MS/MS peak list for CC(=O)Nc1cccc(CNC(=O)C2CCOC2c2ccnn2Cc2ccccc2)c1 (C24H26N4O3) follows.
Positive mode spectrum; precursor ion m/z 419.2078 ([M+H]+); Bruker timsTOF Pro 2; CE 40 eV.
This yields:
91.0550/100
121.0768/16
137.0718/10
148.0764/53
196.1129/19
211.1235/16
229.1343/21
238.1241/9
CCS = 194.3
